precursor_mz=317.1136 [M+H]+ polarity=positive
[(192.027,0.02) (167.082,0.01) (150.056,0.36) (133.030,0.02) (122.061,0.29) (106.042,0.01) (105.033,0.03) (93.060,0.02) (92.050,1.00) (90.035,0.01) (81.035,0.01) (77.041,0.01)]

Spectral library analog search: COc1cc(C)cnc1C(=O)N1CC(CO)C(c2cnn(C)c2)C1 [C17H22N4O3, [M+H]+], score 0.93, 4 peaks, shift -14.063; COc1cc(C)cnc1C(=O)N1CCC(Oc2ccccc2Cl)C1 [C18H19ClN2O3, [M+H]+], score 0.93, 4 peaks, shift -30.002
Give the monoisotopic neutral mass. 316.1059
MolecularFormula: C16H16N2O5
Can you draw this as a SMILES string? COc1cc(C)cnc1C(=O)N1CCc2occc2C1C(=O)O
Instrument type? Bruker timsTOF Pro 2
Collision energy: 40 eV
Collision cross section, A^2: 170.1
